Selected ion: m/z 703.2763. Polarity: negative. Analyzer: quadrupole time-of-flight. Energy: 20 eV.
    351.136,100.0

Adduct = [2M-H]-
Neutral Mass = 352.1423
Formula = C20H20N2O4
Fragments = 351.136 C20H19N2O4-
